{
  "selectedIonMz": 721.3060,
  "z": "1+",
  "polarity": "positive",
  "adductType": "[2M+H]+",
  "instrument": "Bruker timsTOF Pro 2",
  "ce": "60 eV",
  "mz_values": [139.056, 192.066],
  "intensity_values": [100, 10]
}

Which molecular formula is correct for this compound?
C19H21FN2O4
Compound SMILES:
CCOC(=O)Nc1cccc(C(=O)N(C)Cc2ccc(OC)c(F)c2)c1
